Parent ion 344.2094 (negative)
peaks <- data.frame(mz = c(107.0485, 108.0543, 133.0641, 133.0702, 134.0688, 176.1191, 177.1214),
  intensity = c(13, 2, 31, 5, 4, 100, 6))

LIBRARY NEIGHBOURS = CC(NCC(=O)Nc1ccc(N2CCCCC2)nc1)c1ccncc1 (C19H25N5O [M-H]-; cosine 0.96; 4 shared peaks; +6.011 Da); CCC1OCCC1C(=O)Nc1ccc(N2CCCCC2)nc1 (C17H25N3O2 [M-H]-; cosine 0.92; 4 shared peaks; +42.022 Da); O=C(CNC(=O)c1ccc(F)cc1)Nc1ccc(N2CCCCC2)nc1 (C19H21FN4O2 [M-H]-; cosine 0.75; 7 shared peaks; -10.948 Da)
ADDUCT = [M-H]-
FORMULA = C18H27N5O2
PRECURSOR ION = C18H26N5O2-
SMILES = C(CNC(=O)Nc1ccc(N2CCCCC2)nc1)CN1CCCC1=O
NAME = 3-[3-(2-oxopyrrolidin-1-yl)propyl]-1-[6-(piperidin-1-yl)pyridin-3-yl]urea
INSTRUMENT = Bruker timsTOF Pro 2
COLLISION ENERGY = 40 eV
CCS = 195.8
